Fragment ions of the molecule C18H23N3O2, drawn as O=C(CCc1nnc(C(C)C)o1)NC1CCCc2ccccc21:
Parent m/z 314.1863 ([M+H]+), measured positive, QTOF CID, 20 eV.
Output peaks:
131.0861 | 98 = C10H11+; 167.0820 | 45 = C8H11N2O2+; 184.1087 | 100 = C8H14N3O2+
